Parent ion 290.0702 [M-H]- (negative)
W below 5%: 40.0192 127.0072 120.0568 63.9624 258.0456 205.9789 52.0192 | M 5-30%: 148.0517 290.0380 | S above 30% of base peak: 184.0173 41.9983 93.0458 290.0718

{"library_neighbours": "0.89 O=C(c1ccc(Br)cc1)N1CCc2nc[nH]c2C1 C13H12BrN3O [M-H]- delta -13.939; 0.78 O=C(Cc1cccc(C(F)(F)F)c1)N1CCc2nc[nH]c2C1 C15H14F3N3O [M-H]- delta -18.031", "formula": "C14H14ClN3O2", "diagnostic_ions": "41.9983 = cyanate", "smiles": "COc1cc(Cl)ccc1C(=O)N1CCc2nc[nH]c2C1", "name": "5-(4-CHLORO-2-METHOXYBENZOYL)-4,5,6,7-TETRAHYDRO-1H-IMIDAZO[4,5-C]PYRIDINE", "instrument": "Orbitrap ID-X, MSn scans merged into one pseudo-MS2", "collision_energy": "merged NCE 20/30/40/60"}
